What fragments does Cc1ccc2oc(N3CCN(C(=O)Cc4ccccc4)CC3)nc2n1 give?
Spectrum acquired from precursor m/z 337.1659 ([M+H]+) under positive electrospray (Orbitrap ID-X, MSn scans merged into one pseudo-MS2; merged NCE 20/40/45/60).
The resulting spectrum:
INTENSE (> 30 %):
337.1655 [C19H21N4O2+]; 219.1241 [C11H15N4O+]
MODERATE (5–30 %):
188.1069 [C12H14NO+]; 176.0818 [C9H10N3O+]; 150.0661 [C7H8N3O+]; 117.0698; 91.0541 [C7H7+]; 70.0650 [C4H8N+]
FAINT (≤ 5 %):
149.0708; 135.0552 [C7H7N2O+]; 126.0548; 85.0759 [C4H9N2+]; 80.0493 [C5H6N+]; 71.0603; 65.0385; 53.0385 [C4H5+]
